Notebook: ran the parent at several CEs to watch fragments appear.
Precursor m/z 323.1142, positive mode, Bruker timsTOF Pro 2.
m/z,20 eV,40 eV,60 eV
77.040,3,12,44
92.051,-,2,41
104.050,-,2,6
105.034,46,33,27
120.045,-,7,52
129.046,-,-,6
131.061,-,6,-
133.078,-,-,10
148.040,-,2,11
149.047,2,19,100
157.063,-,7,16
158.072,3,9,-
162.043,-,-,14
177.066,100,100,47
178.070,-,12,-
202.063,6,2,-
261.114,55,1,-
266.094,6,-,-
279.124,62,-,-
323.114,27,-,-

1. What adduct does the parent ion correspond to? [M+H]+
2. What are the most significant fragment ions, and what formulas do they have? 279.124 C16H15N4O+; 177.066 C9H9N2O2+; 162.043 C8H6N2O2+; 148.040 C8H6NO2+; 133.078 C8H9N2+; 120.045 C7H6NO+; 92.051 C6H6N+; 77.040 C6H5+
3. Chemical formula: C17H14N4O3
4. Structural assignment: Cn1c(=O)oc2ccc(NCc3noc(-c4ccccc4)n3)cc21
